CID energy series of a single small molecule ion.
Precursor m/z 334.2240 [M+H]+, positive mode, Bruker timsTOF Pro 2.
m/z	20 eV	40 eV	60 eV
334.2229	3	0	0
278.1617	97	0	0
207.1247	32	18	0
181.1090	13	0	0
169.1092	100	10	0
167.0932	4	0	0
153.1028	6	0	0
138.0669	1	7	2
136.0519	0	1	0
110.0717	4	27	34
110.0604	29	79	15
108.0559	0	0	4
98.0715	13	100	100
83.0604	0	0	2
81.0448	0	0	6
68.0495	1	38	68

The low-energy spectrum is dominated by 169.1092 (C7H13N4O+), the high-energy spectrum by 98.0715 (C4H8N3+).
For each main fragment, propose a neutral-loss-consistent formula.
278.1617 C13H20N5O2+; 207.1247 C10H15N4O+; 181.1090 C8H13N4O+; 169.1092 C7H13N4O+; 110.0717 C5H8N3+; 110.0604 C6H8NO+; 98.0715 C4H8N3+; 68.0495 C4H6N+
Proposed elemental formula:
C17H27N5O2
Structure, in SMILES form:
c1(NC(=O)CN(C)Cc2c(C)noc2C)cc(C)nn1C(C)(C)C
